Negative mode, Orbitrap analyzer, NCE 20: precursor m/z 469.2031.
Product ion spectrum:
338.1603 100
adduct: [M-H]-
formula: C23H30N6O3S
precursor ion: C23H29N6O3S-
smiles: CCCn1c(=O)c2ccc(C(=O)NC3CCCC3)cc2n2c(SCC(=O)NC(C)C)nnc12
